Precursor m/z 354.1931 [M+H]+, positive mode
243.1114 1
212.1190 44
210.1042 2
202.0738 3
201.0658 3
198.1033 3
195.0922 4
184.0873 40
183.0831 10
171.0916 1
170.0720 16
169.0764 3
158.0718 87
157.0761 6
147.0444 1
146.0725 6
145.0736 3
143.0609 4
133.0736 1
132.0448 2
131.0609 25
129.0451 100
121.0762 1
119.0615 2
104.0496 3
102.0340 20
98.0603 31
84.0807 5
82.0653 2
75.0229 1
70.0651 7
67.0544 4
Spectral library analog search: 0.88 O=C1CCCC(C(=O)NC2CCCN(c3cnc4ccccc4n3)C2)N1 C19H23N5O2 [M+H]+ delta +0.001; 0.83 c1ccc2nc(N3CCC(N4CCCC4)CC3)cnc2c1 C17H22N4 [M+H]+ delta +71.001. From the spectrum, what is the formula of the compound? C19H23N5O2. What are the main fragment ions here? 212.1190 C13H14N3+; 184.0873 C11H10N3+; 158.0718 C9H8N3+; 129.0451 C8H5N2+; 98.0603 C5H8NO+. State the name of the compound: (6R)-6-[(2R)-2-{[(quinoxalin-2-yl)amino]methyl}pyrrolidine-1-carbonyl]piperidin-2-one. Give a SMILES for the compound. O=C1CCCC(C(=O)N2CCCC2CNc2cnc3ccccc3n2)N1. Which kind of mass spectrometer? Bruker timsTOF Pro 2. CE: 60 eV. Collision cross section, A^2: 189.0.
